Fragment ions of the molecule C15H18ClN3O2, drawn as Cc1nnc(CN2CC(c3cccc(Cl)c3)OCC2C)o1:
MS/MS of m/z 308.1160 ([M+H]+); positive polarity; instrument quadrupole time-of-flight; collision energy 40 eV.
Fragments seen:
103.055 = 14.1 (C8H7+); 125.016 = 13.6 (C7H6Cl+); 130.066 = 9.8 (C9H8N+); 131.073 = 17.6 (C9H9N+); 139.032 = 30.7 (C8H8Cl+); 142.077 = 7.4 (C11H10+); 152.027 = 6.3 (C8H7ClN+); 166.042 = 20.2 (C9H9ClN+); 194.074 = 100.0 (C11H13ClN+); 224.084 = 65.4 (C12H15ClNO+)
